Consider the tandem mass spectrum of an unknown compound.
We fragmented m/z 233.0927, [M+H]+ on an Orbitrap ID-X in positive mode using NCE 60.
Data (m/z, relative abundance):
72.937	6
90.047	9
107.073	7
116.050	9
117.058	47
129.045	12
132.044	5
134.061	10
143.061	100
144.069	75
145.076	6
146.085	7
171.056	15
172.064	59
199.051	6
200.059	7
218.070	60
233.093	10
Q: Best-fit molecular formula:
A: C12H12N2O3
Q: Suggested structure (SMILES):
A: O=C(O)c1ccc2c(c1)NC(=O)C1CCCN21
